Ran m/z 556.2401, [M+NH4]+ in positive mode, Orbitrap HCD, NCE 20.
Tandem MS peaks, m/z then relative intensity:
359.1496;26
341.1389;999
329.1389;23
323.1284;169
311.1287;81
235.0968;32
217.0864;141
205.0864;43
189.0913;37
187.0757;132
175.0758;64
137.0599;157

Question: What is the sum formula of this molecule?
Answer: C26H34O12
Question: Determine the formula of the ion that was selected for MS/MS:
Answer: C26H38NO12+
Question: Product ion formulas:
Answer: 341.1389 C20H21O5+; 323.1284 C20H19O4+; 217.0864 C13H13O3+; 187.0757 C12H11O2+; 137.0599 C8H9O2+
